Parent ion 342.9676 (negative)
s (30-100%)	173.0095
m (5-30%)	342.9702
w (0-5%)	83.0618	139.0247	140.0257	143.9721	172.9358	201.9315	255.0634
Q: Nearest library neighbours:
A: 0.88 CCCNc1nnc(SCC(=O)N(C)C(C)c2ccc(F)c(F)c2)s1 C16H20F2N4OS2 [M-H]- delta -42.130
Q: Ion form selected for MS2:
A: [M-H]-
Q: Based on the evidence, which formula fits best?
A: C11H13BrN4S2
Q: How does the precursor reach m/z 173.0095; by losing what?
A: C6H5BrN
Q: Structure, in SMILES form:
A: CCCNc1nnc(SCc2ccc(Br)cn2)s1
Q: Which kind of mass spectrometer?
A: Bruker timsTOF Pro 2
Q: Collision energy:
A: stepped 20/40/60 eV
Q: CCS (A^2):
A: 171.5
